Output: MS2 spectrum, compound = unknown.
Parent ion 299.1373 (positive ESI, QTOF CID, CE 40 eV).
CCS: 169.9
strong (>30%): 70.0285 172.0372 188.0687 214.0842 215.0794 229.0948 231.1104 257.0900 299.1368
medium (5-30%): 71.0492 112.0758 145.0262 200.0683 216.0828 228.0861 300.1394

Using [M+H-H2O]+, the arithmetic 299.1373 + 17.0033 gives 316.1406 Da for M.
Mass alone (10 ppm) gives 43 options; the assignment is C15H19F3N2O2, error +2.3 ppm, RDBE 6.
Given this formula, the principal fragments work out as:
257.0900 C12H12F3N2O+, loss of C3H6
231.1104 C11H14F3N2+, loss of C4H4O
229.0948 C11H12F3N2+, loss of C4H6O
215.0794 C10H10F3N2+, loss of C5H8O
214.0842 C11H11F3N+, loss of C4H7NO
188.0687 C9H9F3N+, loss of C6H9NO
172.0372 C8H5F3N+, loss of C7H13NO
Fragment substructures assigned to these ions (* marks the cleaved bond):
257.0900 *C(=O)N1CCN(c2ccc(C(F)(F)F)cc2)CC1
231.1104 *N1CCN(c2ccc(C(F)(F)F)cc2)CC1
229.0948 *N1CCN(c2ccc(C(F)(F)F)cc2)CC1
214.0842 *CCN(CC*)c1ccc(C(F)(F)F)cc1
Compound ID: 4-hydroxy-1-{4-[4-(trifluoromethyl)phenyl]piperazin-1-yl}butan-1-one; molecular formula C15H19F3N2O2; SMILES O=C(CCCO)N1CCN(c2ccc(C(F)(F)F)cc2)CC1
